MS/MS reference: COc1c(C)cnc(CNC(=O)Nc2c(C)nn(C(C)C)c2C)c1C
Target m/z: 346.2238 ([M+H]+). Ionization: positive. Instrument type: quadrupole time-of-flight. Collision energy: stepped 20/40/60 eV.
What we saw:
>30%:
167.1188 [C9H15N2O+], 150.0921 [C9H12NO+], 193.0980 [C10H13N2O2+], 120.0815 [C8H10N+], 180.1137 [C9H14N3O+]
5-30%:
346.2246 [C18H28N5O2+], 138.0671 [C6H8N3O+], 93.0708
